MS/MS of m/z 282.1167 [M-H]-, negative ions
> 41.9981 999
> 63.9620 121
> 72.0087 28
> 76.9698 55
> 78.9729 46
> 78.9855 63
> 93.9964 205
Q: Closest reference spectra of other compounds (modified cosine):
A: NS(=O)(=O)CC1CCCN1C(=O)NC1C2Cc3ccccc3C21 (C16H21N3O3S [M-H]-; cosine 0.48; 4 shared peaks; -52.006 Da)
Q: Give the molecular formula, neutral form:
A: C14H21NO3S
Q: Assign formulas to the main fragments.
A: 93.9964 CH4NO2S-; 63.9620 O2S-; 41.9981 CNO-
Q: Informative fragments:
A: 41.9981 = cyanate
Q: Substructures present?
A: amide, sulfonamide, benzene ring
Q: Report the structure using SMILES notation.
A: CC(C)Cc1ccc(C(C)C(=O)NS(C)(=O)=O)cc1
Q: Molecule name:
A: reparixin
Q: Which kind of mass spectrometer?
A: Orbitrap ID-X
Q: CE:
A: 60% (normalized)
